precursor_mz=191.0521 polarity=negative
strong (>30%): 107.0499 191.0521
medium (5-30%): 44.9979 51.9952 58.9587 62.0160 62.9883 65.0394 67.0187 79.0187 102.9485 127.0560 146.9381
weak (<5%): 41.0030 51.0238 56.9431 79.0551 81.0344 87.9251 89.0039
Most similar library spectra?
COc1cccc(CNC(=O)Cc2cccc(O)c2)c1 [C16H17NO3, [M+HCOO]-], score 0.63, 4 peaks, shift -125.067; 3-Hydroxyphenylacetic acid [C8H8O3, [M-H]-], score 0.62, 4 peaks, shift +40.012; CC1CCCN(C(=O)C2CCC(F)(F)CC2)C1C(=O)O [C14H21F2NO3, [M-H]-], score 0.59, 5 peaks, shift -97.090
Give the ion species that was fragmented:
[M-H]-
State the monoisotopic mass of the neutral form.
192.0598
Formulas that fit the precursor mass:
C8H10F2O3 (-2.2 ppm), C11H9FO2 (+3.7 ppm)
Neutral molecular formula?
C8H10F2O3
Deduce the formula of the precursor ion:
C8H9F2O3-
Write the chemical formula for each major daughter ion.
127.0560 C7H8FO-, 107.0499 C7H7O-, 44.9979 CHO2-
Annotation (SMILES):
CC1(C(=O)O)CCOC12CC2(F)F
Which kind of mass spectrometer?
Orbitrap ID-X, MSn scans merged into one pseudo-MS2
Which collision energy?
merged NCE 15/20/40/60
